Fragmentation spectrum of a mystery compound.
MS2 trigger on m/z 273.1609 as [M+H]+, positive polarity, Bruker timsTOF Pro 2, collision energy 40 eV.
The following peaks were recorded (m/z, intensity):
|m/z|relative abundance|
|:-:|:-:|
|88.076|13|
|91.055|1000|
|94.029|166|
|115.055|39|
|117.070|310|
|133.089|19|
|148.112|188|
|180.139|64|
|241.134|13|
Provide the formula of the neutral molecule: C16H20N2O2. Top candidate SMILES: COCC(Cc1ccccc1)N(C)C(=O)c1ccc[nH]1.
